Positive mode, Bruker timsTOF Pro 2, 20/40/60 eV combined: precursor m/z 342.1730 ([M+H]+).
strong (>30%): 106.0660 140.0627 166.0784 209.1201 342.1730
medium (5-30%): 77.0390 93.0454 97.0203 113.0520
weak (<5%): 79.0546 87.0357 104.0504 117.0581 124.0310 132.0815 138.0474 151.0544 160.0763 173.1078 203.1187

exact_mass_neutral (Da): 341.1652. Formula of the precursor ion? C18H21FN5O+. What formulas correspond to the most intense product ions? 209.1201 C10H14FN4+, 203.1187 C12H15N2O+, 173.1078 C11H13N2+, 166.0784 C8H9FN3+, 160.0763 C10H10NO+, 140.0627 C6H7FN3+, 97.0203 C4H2FN2+, 77.0390 C6H5+. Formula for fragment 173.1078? C11H13N2+. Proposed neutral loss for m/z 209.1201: C8H7NO. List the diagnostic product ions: 77.0390 = phenyl. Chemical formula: C18H20FN5O. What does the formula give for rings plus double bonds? 11. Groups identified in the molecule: lactam; tertiary amine; aniline nitrogen; benzene ring; piperazine; pyrimidine; aryl fluoride. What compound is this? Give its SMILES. O=C1C(N2CCN(c3cc(F)ncn3)CC2)CCN1c1ccccc1.
